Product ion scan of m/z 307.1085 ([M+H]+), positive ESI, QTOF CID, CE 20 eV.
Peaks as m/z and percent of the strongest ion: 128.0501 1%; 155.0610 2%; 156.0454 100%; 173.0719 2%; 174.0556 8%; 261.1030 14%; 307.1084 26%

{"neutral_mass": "306.1004", "precursor_ion": "C18H15N2O3+", "fragments": "261.1030 C17H13N2O+, 156.0454 C10H6NO+", "neutral_losses": "CH2O2 (formic acid (or H2O + CO)) to 261.1030", "formula": "C18H14N2O3", "rdbe": "13", "groups": "carboxylic acid; amide; benzene ring; pyridine", "smiles": "O=C(NC(C(=O)O)c1ccccc1)c1cccc2cccnc12"}
